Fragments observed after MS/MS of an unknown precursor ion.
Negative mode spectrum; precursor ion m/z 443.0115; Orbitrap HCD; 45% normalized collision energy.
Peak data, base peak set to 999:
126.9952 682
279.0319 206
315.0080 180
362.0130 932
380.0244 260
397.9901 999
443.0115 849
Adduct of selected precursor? [M-H]-
Monoisotopic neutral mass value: 444.0199
Precursor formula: C22H14Cl3N2O2-
Suggest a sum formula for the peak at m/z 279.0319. C16H8ClN2O-
So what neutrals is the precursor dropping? CH3NO (formamide (or NH3 + CO)) to 397.9901
Top-ranked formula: C22H15Cl3N2O2
SMILES: Cc1cc(C(C#N)c2ccc(Cl)cc2)c(Cl)cc1NC(=O)c1cc(Cl)ccc1O
Name: ZT-1a
